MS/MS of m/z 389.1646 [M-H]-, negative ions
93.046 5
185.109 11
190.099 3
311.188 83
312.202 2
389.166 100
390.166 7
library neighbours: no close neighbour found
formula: C19H26N4O3S
precursor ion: C19H25N4O3S-
smiles: n1(Cc2ccccc2)ncc(C(=O)NCC2CCCN2S(C)(=O)=O)c1CC
instrument: Bruker timsTOF Pro 2
collision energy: 20/40/60 eV combined
ccs: 197.4
